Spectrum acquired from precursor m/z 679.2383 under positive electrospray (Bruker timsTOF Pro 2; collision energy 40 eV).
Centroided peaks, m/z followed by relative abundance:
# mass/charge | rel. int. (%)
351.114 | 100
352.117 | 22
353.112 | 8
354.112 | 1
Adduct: [2M+Na]+
Neutral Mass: 328.1245
Formula: C18H20N2O2S
Precursor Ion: C36H40N4NaO4S2+
Rdbe: 10
